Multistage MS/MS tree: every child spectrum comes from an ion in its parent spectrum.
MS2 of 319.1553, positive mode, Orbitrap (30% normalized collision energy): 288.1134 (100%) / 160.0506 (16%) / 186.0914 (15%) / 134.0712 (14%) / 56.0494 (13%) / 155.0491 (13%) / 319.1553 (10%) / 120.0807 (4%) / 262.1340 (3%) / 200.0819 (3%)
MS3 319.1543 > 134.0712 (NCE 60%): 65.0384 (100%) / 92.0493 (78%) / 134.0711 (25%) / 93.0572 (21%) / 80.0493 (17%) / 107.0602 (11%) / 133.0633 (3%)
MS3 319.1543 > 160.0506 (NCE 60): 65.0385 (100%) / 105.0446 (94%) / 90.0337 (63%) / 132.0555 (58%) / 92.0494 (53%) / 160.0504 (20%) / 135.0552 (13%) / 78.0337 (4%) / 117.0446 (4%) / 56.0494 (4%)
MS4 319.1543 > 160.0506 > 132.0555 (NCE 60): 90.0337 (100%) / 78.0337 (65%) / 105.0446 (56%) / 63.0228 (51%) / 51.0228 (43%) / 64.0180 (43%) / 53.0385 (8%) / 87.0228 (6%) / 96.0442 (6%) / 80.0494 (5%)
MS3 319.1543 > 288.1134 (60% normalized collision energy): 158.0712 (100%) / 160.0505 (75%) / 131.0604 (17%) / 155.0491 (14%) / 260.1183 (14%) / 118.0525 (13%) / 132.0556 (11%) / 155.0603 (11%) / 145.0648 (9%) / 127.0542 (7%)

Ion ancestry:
C19H19N4O+ -(C12H11NO)-> C7H8N3+
C19H19N4O+ -(CH5N)-> C18H14N3O+
adduct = [M+H]+
formula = C19H18N4O
smiles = CNC(=O)C1=C(C)Nc2nc3ccccc3n2C1c1ccccc1
